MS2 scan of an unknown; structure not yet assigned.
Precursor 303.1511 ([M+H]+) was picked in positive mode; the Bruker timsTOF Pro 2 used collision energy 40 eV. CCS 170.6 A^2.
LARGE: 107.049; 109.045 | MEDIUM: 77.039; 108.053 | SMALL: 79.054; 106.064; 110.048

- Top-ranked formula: C17H19FN2O2
- What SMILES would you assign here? c1cc(O)ccc1CN(CC)C(=O)NCc1ccc(F)cc1
